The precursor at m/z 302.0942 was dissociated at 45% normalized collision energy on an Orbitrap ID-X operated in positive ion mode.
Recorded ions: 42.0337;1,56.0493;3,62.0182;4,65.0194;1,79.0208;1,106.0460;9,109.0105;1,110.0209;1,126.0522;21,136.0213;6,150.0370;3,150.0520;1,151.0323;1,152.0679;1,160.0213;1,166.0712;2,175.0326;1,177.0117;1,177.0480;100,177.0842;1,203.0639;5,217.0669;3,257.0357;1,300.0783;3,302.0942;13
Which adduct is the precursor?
[M+H]+
What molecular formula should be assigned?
C13H14F3N3S
Identify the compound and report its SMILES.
FC(F)(F)CN1CCN(c2nsc3ccccc23)CC1
